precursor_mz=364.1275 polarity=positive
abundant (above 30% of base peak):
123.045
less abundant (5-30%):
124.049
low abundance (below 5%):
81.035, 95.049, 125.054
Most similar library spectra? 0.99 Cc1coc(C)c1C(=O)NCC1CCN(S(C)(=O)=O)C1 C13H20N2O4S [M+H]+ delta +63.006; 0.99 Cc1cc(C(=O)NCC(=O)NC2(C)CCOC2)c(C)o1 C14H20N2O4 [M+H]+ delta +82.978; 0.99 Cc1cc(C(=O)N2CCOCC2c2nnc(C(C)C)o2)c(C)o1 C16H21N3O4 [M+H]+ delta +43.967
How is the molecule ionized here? [M+Na]+
So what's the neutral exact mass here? 341.1376
Which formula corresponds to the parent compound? C18H19N3O4
Precursor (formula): C18H19N3NaO4+
Functional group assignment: amide; methoxy; benzene ring; furan
Structure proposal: c1(C(=O)NC(c2noc(C)n2)c2ccccc2OC)cc(C)oc1C
Putative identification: N-[(2-methoxyphenyl)(5-methyl-1,2,4-oxadiazol-3-yl)methyl]-2,5-dimethylfuran-3-carboxamide
Instrument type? Bruker timsTOF Pro 2
Collision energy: 40 eV
Collision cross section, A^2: 189.8
